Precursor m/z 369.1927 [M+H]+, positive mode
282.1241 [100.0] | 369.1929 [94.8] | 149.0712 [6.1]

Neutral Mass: 368.1848
Candidate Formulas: C17H33FO3S2 (-0.2 ppm), C20H24N4O3 (+1.6 ppm), C16H28F3N2O2P (+3.7 ppm), C16H30ClFN2O4 (-6.5 ppm), C14H29ClN4O5 (+7.5 ppm); 59 CHNOPSFCl formulas within 10 ppm
Formula: C20H24N4O3
Groups: amide, benzene ring, pyridine, morpholine
Smiles: Cc1ccc(NC(=O)c2ccc(N(C)C)nc2)cc1C(=O)N1CCOCC1
Instrument: Bruker timsTOF Pro 2
Collision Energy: 20 eV
Ccs: 187.3
